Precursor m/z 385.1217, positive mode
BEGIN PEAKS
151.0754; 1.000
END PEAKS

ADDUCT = [M+H]+
FORMULA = C20H20N2O4S
PRECURSOR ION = C20H21N2O4S+
SMILES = COc1ccc(CNCc2csc(-c3ccc4c(c3)OCO4)n2)cc1OC
INSTRUMENT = Orbitrap ID-X
COLLISION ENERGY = 15% (normalized)
